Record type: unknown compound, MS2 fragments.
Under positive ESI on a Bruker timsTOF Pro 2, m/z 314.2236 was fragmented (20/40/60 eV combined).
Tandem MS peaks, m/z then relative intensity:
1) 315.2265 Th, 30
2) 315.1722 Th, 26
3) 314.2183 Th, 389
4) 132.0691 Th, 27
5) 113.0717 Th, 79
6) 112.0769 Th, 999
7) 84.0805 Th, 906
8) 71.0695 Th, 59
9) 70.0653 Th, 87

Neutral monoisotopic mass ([M+H-H2O]+): 314.2236 + 17.0033 = 331.2269 Da
For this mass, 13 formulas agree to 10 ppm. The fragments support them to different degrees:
C16H30FN3O3 -0.7 ppm, 94%
C17H34NO3P -2.2 ppm, 90%
C19H29N3O2 +2.8 ppm, 95%
C18H34ClNO2 -2.8 ppm, 90%
C16H33N3O2S -7.4 ppm, 94%
Scoring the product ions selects C19H29N3O2 (mass error +2.8 ppm, RDBE 7).
The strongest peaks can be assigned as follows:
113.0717 C5H9N2O+, loss of C14H19N
112.0769 C6H10NO+, loss of C13H18N2
84.0805 C5H10N+, loss of C14H18N2O
70.0653 C4H8N+, loss of C15H20N2O; pyrrolinium (proline/pyrrolidine immonium)
This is 2-methyl-3-[(3-methylbutan-2-yl)amino]-N-[2-oxo-2-(pyrrolidin-1-yl)ethyl]benzamide (C19H29N3O2): Cc1c(NC(C)C(C)C)cccc1C(=O)NCC(=O)N1CCCC1
